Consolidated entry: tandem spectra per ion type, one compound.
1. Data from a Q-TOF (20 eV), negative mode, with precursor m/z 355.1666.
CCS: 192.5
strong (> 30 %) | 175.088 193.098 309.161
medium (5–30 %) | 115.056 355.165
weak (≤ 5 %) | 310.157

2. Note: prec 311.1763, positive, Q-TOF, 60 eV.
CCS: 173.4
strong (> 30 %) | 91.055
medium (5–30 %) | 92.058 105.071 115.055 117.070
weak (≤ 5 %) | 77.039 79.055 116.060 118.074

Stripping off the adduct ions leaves 310.1684 from 355.1666 as [M+HCOO]-; 310.1690 from 311.1763 as [M+H]+.
formula: C19H22N2O2
fragments: from the [M+H]+ precursor, 117.070 C9H9+, 115.055 C9H7+, 105.071 C8H9+, 91.055 C7H7+
smiles: O=C(NC(CO)Cc1ccccc1)NC1Cc2ccccc2C1
